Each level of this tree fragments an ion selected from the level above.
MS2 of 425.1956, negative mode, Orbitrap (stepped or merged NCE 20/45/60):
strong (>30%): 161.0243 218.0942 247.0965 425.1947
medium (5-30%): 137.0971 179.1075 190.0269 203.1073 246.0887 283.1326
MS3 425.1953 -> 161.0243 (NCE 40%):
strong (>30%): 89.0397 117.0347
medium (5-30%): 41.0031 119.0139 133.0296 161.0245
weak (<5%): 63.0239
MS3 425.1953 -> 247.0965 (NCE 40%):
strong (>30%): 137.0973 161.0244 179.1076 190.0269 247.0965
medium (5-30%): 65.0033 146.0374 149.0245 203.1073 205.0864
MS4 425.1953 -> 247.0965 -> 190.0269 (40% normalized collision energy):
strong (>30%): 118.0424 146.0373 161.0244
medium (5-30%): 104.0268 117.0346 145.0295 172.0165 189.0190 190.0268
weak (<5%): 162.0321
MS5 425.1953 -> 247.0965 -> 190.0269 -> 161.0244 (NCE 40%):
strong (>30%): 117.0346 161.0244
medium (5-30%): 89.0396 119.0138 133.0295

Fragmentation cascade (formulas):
C25H29O6- -(C16H24O3)-> C9H5O3-
C25H29O6- -(C11H14O2)-> C14H15O4- -(C4H9)-> C10H6O4- -(CHO)-> C9H5O3-
{"adduct": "[M-H]-", "formula": "C25H30O6", "class": "Phenylpropanoids and polyketides / Isocoumarins and derivatives", "smiles": "CCCCCc1cc2cc(O)cc(Oc3c(O)cc(O)cc3CCCCC)c2c(=O)o1", "name": "8-(2,4-dihydroxy-6-pentylphenoxy)-6-hydroxy-3-pentyl-1H-isochromen-1-one"}
